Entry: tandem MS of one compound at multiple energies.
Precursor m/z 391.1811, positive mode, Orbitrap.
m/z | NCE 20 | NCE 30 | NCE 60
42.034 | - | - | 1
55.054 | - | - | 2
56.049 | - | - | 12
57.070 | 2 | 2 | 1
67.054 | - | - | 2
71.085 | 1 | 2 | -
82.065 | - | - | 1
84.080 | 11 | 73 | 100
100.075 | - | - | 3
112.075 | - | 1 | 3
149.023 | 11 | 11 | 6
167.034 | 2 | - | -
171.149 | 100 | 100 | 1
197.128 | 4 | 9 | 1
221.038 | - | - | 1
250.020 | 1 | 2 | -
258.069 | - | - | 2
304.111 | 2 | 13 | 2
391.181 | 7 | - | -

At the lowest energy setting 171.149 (C9H19N2O+) is the base peak; at the highest, 84.080 (C5H10N+) is.
Adduct	[M+H]+
Fragments	304.111 C15H18N3O2S+; 171.149 C9H19N2O+; 84.080 C5H10N+; 56.049 C3H6N+
Formula	C19H26N4O3S
Smiles	COc1cc2nc(C)sc2cc1NC(=O)N1CCCC1CN1CCOCC1
